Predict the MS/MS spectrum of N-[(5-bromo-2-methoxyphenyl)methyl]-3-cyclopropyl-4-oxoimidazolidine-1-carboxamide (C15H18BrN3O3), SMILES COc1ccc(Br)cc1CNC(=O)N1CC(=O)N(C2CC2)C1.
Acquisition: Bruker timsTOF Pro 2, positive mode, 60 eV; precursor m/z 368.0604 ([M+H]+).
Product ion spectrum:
<peaks>
69.0463[2.1];
70.0659[3.8];
89.0395[35.0];
90.0467[66.6];
91.0562[8.0];
92.0623[11.6];
168.9650[100.0];
198.9760[7.3]
</peaks>
